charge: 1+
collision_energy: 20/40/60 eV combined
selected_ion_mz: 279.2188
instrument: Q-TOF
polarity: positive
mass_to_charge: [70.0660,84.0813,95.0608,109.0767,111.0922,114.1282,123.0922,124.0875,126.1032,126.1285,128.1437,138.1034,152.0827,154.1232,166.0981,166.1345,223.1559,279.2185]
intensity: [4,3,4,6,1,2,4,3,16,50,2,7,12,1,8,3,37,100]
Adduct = [M+H]+
Precursor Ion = C15H27N4O+
Formula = C15H26N4O
Rdbe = 5
Smiles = C(C(=O)Nc1c(C)nn(C)c1C)N(CC(C)C)C1CC1
